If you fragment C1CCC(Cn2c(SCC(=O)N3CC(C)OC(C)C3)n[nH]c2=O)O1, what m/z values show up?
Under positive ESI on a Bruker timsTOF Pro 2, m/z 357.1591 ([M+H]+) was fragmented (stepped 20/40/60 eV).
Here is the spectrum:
strong (>30%): 242.060
medium (5-30%): 357.160 158.002 116.107 85.065
weak (<5%): 273.103 132.023 130.008 98.097
